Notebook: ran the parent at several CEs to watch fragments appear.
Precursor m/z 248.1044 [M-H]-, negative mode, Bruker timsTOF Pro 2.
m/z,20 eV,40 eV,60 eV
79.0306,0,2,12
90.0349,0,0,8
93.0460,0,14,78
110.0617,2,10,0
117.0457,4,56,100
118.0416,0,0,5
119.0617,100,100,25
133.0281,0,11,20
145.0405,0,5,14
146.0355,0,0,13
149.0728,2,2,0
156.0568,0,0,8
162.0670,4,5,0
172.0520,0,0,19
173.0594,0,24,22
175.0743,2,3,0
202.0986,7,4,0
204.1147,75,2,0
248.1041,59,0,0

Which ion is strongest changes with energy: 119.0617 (C7H7N2-) at the low end, 117.0457 (C7H5N2-) at the high end.
- What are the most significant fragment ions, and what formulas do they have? 204.1147 C11H14N3O-, 172.0520 C9H6N3O-, 146.0355 C7H4N3O-, 145.0405 C8H5N2O-, 119.0617 C7H7N2-, 117.0457 C7H5N2-, 93.0460 C5H5N2-, 79.0306 C4H3N2-
- Formula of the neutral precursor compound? C12H15N3O3
- What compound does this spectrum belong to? (2S)-2-[(4-cyclopropylpyrimidin-5-yl)formamido]butanoic acid
- Proposed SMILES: CCC(NC(=O)c1cncnc1C1CC1)C(=O)O
